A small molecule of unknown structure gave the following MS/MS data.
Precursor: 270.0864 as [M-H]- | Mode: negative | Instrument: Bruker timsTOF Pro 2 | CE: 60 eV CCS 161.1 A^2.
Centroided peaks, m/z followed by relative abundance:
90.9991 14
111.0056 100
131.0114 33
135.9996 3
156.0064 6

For [M-H]- the neutral molecule weighs 270.0864 + 1.0073 = 271.0937.
Filtering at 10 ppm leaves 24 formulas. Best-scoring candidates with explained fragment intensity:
C7H18N3O6P +1.3 ppm, 91%
C12H12F3N3O +1.6 ppm, 100%
C9H13N5O5 +7.4 ppm, 91%
Result: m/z 90.9991 explained (C6F-, C12H12F3N3O); not explained (C9H13N5O5).
Final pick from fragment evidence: C12H12F3N3O, at +1.6 ppm, RDBE 7.
My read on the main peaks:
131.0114 C6H2F3-, loss of C6H9N3O
111.0056 C6HF2-, loss of C6H10FN3O
90.9991 C6F-, loss of C6H11F2N3O
The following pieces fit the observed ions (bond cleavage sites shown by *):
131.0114 *c1cc(F)c(F)c(F)c1
Structure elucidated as CC(C)c1nnc(NCc2cc(F)c(F)c(F)c2)o1; its formula is C12H12F3N3O.
